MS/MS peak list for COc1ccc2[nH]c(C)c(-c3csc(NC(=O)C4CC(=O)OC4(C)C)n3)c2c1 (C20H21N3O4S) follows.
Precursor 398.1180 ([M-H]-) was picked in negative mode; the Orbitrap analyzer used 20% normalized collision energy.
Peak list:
BIG PEAKS | 99.008 139.039 258.069 340.074 354.126 398.116
MID-SIZE PEAKS | 298.100
SMALL PEAKS | 231.058
